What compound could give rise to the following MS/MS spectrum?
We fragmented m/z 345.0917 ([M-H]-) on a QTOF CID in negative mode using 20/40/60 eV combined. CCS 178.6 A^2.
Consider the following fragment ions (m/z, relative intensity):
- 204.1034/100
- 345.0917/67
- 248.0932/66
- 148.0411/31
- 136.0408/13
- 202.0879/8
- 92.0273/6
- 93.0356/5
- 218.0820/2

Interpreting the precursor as [M-H]- gives M = 345.0917 + 1.0073, i.e. 346.0990 Da.
Accurate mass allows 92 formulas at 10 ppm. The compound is C17H18N2O4S (+0.7 ppm, 10 rings plus double bonds).
Assigned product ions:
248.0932 C13H14NO4-, loss of C4H3NS
204.1034 C12H14NO2-, loss of C5H3NO2S
202.0879 C12H12NO2-, loss of C5H5NO2S
148.0411 C8H6NO2-, loss of C9H11NO2S
136.0408 C7H6NO2-, loss of C10H11NO2S
93.0356 C6H5O-, loss of C11H12N2O3S
92.0273 C6H4O-, loss of C11H13N2O3S
Matched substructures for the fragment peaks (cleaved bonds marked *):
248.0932 *Oc1cccc(C(=O)N2CCC(C)(C(=O)O)C2)c1
204.1034 *Oc1cccc(C(=O)N2CCC(*)(C)C2)c1
202.0879 *Oc1cccc(C(=O)N2CCC(*)(C)C2)c1
136.0408 *C(=O)N1CCC(C)(C(*)=O)C1
All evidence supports C17H18N2O4S with the connectivity C1CC(C)(C(=O)O)CN1C(=O)c1cccc(OCc2cscn2)c1.
